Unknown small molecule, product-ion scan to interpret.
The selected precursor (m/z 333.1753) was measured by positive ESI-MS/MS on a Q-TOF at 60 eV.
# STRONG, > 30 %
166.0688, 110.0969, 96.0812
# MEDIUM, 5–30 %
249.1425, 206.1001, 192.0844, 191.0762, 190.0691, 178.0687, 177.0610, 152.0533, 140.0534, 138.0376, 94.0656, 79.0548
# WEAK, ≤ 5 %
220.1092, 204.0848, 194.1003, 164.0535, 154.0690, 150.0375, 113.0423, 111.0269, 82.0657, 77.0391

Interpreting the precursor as [M+H]+ gives M = 333.1753 - 1.0073, i.e. 332.1680 Da.
Of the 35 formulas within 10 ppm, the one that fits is C17H24N4OS (+2.8 ppm, RDBE 8).
Observed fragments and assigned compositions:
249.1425 C14H21N2S+, loss of C3H4N2O
206.1001 C12H16NS+, loss of C5H9N3O
192.0844 C11H14NS+, loss of C6H11N3O
178.0687 C10H12NS+, loss of C7H13N3O
166.0688 C9H12NS+, loss of C8H13N3O
152.0533 C8H10NS+, loss of C9H15N3O
140.0534 C7H10NS+, loss of C10H15N3O
110.0969 C7H12N+, loss of C10H13N3OS
96.0812 C6H10N+, loss of C11H15N3OS
Substructures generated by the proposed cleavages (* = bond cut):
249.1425 *C(C)N1CCCC(c2nc3c(s2)CCCC3)C1
206.1001 *CCCC(C*)c1nc2c(s1)CCCC2
152.0533 *C(*)c1nc2c(s1)CCCC2
140.0534 *c1nc2c(s1)CCCC2
The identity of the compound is c12sc(C3CCCN(C(C)c4nnc(C)o4)C3)nc1CCCC2, formula C17H24N4OS.
